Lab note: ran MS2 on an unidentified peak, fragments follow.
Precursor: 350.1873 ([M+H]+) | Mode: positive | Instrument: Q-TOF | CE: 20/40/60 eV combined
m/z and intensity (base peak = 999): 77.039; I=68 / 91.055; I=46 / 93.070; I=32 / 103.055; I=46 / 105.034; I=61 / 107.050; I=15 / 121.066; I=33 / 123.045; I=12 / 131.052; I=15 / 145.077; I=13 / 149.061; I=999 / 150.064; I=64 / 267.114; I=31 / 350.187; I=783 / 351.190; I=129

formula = C21H23N3O2
smiles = c1cc(CN2CCC(c3c[nH]c4ncccc34)CC2)c2c(c1)OCCO2
name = 1-[(2,3-dihydro-1,4-benzodioxin-5-yl)methyl]-4-{1H-pyrrolo[2,3-b]pyridin-3-yl}piperidine
